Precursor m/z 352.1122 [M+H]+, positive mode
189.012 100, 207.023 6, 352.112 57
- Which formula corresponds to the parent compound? C19H17N3O2S
- What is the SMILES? Cc1ccc2c(c1)N(C(=O)c1csc(-c3ccccn3)n1)CC(C)O2
- Which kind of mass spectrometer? Bruker timsTOF Pro 2
- Collision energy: 20 eV
- CCS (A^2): 180.5
